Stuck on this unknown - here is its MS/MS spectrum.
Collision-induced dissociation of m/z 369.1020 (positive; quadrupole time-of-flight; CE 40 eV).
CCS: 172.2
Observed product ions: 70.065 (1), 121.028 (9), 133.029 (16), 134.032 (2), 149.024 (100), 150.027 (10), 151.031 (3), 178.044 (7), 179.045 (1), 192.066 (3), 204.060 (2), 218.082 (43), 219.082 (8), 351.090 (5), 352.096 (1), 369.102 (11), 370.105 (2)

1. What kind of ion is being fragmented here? [M+H]+
2. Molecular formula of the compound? C18H16N4O3S
3. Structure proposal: O=C(O)c1cccc(C(=O)N2CCN(c3ncnc4sccc34)CC2)c1
